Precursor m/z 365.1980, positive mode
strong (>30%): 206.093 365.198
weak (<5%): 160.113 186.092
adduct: [M+H]+
candidate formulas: C15H29ClF4N2O (+0.7 ppm), C21H24N4O2 (+2.2 ppm), C16H24F4N4O (+5.8 ppm), C17H30ClFN2O3 (-6.0 ppm), C9H21F5N10 (+10.0 ppm); 49 CHNOPSFCl formulas within 10 ppm
formula: C21H24N4O2
smiles: O=C(Nc1cccnc1N1CCOCC1)N1CC2(CCC2)c2ccccc21
instrument: Bruker timsTOF Pro 2
collision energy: 20 eV
ccs: 190.1
